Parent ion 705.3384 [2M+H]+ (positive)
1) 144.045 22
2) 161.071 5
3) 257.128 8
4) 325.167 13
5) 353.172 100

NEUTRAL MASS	352.1648
FORMULA	C18H20N6O2
FRAGMENTS	353.172 C18H21N6O2+, 161.071 C9H9N2O+, 144.045 C9H6NO+
GROUPS	amide; alcohol; benzene ring; imidazole
SMILES	O=C(NC1CC(Cn2ccnc2)CC1O)c1ccc(-n2ccnn2)cc1
INSTRUMENT	Bruker timsTOF Pro 2
COLLISION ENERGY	stepped 20/40/60 eV
CCS	255.0
